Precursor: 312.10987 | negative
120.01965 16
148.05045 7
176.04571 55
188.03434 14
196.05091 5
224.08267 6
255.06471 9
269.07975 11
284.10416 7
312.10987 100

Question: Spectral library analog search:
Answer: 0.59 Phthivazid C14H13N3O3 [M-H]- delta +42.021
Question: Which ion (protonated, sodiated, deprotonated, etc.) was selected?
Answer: [M-H]-
Question: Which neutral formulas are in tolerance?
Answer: C11H20FNO8 (-0.5 ppm), C7H16F5N5O3 (-0.6 ppm), C12H19ClF3N3O (+0.9 ppm), C15H15N5O3 (-1.1 ppm); 20 CHNOPSFCl formulas within 5 ppm
Question: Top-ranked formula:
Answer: C15H15N5O3
Question: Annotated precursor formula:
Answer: C15H14N5O3-
Question: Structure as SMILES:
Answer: CCn1nnc2c(=O)n(CC(=O)c3ccc(OC)cc3)cnc21
Question: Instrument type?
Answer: Orbitrap ID-X
Question: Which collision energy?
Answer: stepped or merged NCE 20/30/60
